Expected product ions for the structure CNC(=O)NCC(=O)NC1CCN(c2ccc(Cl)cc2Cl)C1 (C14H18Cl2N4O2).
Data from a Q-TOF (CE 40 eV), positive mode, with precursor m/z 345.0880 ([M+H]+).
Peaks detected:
Weak, 0-5%: 127.0869 [C6H11N2O+],179.0496,212.0022 [C10H8Cl2N+],259.0403 [C11H13Cl2N2O+] | Medium, 5-30%: 84.0814 [C5H10N+],129.1028 [C6H13N2O+],171.9721 [C7H4Cl2N+],173.9878 [C7H6Cl2N+],231.0460 [C10H13Cl2N2+],241.0302 [C11H11Cl2N2+],288.0683 [C12H16Cl2N3O+] | Strong, 30-100%: 214.0193 [C10H10Cl2N+]
